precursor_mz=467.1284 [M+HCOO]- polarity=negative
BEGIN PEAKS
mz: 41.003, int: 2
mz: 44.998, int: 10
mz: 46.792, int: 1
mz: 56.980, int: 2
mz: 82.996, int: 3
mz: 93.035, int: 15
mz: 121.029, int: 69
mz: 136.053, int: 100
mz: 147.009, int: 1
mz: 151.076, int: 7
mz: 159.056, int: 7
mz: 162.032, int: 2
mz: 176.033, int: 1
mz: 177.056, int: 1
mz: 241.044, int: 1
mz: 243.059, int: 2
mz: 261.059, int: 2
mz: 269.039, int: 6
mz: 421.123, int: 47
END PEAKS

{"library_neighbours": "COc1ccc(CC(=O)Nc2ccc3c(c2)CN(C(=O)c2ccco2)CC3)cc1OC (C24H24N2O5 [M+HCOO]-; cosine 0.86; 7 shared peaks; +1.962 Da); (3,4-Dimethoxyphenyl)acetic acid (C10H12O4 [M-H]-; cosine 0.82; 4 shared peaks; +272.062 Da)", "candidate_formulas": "C23H22N2O4S (+0.4 ppm), C26H19ClN4 (+0.9 ppm), C13H26ClF2N4O5P (+1.1 ppm); 113 CHNOPSFCl formulas within 5 ppm", "formula": "C23H22N2O4S", "fragments": "421.123 C23H21N2O4S-, 269.039 C14H9N2O2S-, 159.056 C9H7N2O-, 151.076 C9H11O2-, 136.053 C8H8O2-, 121.029 C7H5O2-, 93.035 C6H5O-", "rdbe": "14", "smiles": "COc1ccc(CC(=O)Nc2ccc3c(c2)N(C(=O)c2cccs2)CC3)cc1OC", "instrument": "Orbitrap ID-X, MSn scans merged into one pseudo-MS2", "collision_energy": "merged NCE 15/20/40/60"}
